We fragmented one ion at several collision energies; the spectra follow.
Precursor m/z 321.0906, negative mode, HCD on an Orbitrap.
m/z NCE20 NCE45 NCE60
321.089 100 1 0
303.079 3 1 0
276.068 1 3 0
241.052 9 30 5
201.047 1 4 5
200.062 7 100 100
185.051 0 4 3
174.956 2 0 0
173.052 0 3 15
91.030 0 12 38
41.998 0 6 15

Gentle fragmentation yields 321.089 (C16H10FN6O-) as the main ion, while stronger fragmentation makes 200.062 (C11H7FN3-) the main ion.
Question: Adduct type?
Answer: [M-H]-
Question: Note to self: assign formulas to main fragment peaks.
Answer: 200.062 C11H7FN3-, 91.030 C5H3N2-, 41.998 CNO-
Question: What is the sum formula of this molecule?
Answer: C16H11FN6O
Question: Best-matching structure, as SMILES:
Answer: O=C(NNc1nc2cc(F)ccc2n2cccc12)c1cnccn1
